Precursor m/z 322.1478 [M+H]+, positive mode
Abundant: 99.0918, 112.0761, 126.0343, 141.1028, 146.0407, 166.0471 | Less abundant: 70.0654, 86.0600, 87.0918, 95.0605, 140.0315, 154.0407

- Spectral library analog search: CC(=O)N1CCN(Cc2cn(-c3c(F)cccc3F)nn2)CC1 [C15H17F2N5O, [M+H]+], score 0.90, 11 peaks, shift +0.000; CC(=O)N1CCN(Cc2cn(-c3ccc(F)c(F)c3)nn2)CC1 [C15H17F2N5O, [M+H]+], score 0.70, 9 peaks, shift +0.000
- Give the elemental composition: C15H17F2N5O
- Connectivity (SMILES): CC(=O)N1CCN(Cc2cn(-c3cc(F)ccc3F)nn2)CC1
- Which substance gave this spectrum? 1-(4-{[1-(2,5-difluorophenyl)-1H-1,2,3-triazol-4-yl]methyl}piperazin-1-yl)ethan-1-one
- Instrument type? Bruker timsTOF Pro 2
- CE: 40 eV
- CCS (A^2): 178.0
